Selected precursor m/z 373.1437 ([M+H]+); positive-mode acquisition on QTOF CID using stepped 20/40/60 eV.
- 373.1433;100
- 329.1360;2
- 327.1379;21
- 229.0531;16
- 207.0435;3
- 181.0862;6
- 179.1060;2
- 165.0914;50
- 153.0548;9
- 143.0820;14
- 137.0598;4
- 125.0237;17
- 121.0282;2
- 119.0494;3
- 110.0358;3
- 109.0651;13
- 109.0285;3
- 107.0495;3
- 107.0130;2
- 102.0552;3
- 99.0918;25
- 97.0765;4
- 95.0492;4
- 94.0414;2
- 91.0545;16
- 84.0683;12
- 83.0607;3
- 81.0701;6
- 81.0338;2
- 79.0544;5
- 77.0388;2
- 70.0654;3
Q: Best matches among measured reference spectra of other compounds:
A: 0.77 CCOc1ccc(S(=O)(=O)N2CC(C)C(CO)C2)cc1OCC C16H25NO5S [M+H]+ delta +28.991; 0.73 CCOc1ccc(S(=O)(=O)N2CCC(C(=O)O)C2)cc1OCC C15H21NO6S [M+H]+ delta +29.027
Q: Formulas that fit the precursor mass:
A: C9H22ClFN10OS (-1.9 ppm), C16H24N2O6S (+2.5 ppm), C12H23F6N2O2P (-10.0 ppm); 104 CHNOPSFCl formulas within 10 ppm
Q: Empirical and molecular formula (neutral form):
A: C16H24N2O6S
Q: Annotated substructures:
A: carboxylic acid; tertiary amine; sulfonamide; benzene ring; piperazine
Q: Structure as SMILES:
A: CCOc1ccc(S(=O)(=O)N2CCN(CC(=O)O)CC2)cc1OCC
